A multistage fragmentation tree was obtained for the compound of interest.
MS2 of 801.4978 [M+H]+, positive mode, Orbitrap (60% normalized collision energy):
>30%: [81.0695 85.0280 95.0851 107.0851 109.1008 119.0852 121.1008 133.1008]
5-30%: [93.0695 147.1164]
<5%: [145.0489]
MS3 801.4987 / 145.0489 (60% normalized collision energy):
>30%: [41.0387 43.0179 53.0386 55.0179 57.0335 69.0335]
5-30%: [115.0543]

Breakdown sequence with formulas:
C42H73O14+, minus C36H64O10 gives C6H9O4+
{"formula": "C42H72O14", "smiles": "CC(CCC(OC1OC(CO)C(O)C(O)C1OC1OC(CO)C(O)C(O)C1O)C(C)(C)O)C1CCC2(C)C3CC=C4C(CCC(O)C4(C)C)C3(C)C(O)CC12C", "name": "Mogroside II-A"}
